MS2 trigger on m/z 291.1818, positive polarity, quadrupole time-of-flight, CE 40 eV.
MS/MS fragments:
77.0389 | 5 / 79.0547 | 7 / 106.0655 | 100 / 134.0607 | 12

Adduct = [M+H]+
Formula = C15H22N4O2
Groups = amide; urea; pyridine; piperidine
Smiles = CNC(=O)NC1CCN(C(=O)c2ncc(C)cc2C)CC1
